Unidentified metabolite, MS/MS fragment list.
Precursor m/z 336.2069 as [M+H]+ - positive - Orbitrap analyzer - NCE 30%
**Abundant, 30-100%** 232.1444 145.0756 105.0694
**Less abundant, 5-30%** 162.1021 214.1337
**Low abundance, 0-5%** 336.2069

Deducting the [M+H]+ adduct from the precursor gives 336.2069 - 1.0073 = 335.1996 Da.
Candidate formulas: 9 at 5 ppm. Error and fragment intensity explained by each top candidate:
C21H25N3O -0.4 ppm, 100%
C11H23F2N9O +0.8 ppm, 67%
C8H24F3N9O2 -2.6 ppm, 44%
C18H26FN3O2 -3.8 ppm, 100%
C14H22FN9 +4.2 ppm, 59%
Tie-break: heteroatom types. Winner C21H25N3O (-0.4 ppm, RDBE 11); runner-up C18H26FN3O2 needs more element kinds.
Fragment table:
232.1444 C13H18N3O+, loss of C8H8
214.1337 C13H16N3+, loss of C8H10O
162.1021 C9H12N3+, loss of C12H14O
145.0756 C9H9N2+, loss of C12H17NO
105.0694 C8H9+, loss of C13H17N3O
Suggested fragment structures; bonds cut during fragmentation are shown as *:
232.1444 *n1c(CCNC(=O)C(C)C)nc2ccccc21
162.1021 *NCCc1nc2ccccc2n1*
105.0694 *C(C)c1ccccc1
The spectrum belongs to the C21H25N3O compound CC(C)C(=O)NCCc1nc2ccccc2n1C(C)c1ccccc1.
